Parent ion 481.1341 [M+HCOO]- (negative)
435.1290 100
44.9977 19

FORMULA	C21H29BrN2O3
FRAGMENTS	435.1290 C21H28BrN2O3-
NEUTRAL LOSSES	CH2O2 (formic acid from the adduct) to 435.1290
SMILES	N1(CC(C)C)CC(C(=O)NCC2(c3ccc(Br)cc3)CCOCC2)CC1=O
INSTRUMENT	Orbitrap ID-X
COLLISION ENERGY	NCE 20
